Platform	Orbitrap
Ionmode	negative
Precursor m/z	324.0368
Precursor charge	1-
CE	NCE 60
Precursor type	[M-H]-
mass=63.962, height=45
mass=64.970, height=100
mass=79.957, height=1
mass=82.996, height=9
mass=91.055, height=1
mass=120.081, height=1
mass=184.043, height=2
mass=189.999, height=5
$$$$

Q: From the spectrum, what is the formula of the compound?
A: C14H15NO4S2
Q: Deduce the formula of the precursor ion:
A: C14H14NO4S2-
Q: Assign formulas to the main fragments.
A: 189.999 C6H8NO2S2-, 82.996 C4H3S-, 64.970 HO2S-, 63.962 O2S-
Q: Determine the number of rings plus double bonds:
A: 8
Q: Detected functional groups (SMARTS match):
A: carboxylic acid, sulfonamide, benzene ring, thiophene
Q: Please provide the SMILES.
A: c1(C)ccc(C(=O)O)cc1S(=O)(=O)N(C)Cc1cccs1
